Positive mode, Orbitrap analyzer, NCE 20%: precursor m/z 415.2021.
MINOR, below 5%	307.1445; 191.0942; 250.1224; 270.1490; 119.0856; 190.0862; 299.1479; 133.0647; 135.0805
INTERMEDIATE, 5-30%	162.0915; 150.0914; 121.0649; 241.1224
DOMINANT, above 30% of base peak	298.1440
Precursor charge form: [M+H]+. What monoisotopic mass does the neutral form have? 414.1943. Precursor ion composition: C26H27N2O3+. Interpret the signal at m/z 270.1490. C17H20NO2+. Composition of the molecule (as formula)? C26H26N2O3. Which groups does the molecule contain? amide, methoxy, benzene ring, indole. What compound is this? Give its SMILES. COc1ccc(C(CNC(=O)COc2ccccc2C)c2c[nH]c3ccccc23)cc1. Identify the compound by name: N-[2-(1H-indol-3-yl)-2-(4-methoxyphenyl)ethyl]-2-(2-methylphenoxy)acetamide.
